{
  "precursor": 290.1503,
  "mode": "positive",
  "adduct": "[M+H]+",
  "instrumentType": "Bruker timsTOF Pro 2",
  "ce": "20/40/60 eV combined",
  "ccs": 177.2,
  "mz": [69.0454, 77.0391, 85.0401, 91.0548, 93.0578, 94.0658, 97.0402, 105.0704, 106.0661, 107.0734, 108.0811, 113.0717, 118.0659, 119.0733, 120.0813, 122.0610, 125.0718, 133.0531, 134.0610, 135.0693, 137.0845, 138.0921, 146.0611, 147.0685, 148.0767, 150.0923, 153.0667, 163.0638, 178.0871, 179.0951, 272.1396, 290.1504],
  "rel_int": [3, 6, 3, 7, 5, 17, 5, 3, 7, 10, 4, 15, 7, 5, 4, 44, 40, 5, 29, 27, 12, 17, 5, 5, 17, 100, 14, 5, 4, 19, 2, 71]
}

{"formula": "C15H19N3O3", "smiles": "CCn1cc(OCC(=O)Nc2cc(C)ccc2OC)cn1", "name": "2-[(1-ethyl-1H-pyrazol-4-yl)oxy]-N-(2-methoxy-5-methylphenyl)acetamide"}
